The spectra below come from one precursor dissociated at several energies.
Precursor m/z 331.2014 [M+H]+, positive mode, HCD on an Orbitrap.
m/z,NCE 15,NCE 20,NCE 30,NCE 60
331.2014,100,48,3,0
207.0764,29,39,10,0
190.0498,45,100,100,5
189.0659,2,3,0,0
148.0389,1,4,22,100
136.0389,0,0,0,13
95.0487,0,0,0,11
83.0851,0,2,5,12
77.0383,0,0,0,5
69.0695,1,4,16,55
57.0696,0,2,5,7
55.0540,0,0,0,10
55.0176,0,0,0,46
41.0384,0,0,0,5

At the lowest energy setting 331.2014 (C19H27N2O3+) is the base peak; at the highest, 148.0389 (C8H6NO2+) is.
Formula	C19H26N2O3
Class	Organoheterocyclic compounds > Benzoxazoles > Benzoxazolones
Smiles	CC1CC(NC(=O)CCn2c(=O)oc3ccccc32)CC(C)(C)C1
